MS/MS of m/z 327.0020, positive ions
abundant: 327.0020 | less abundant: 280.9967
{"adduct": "[M+H]+", "formula": "C13H11ClN2O2S2", "precursor_ion": "C13H12ClN2O2S2+", "fragments": "280.9967 C12H10ClN2S2+", "smiles": "c1cc(Cl)ccc1Sc1nc(SC)ncc1CC(=O)O", "name": "[4-[(4-chlorophenyl)sulfanyl]-2-(methylsulfanyl)-5-pyrimidinyl]acetic acid", "instrument": "Orbitrap ID-X", "collision_energy": "NCE 20%"}
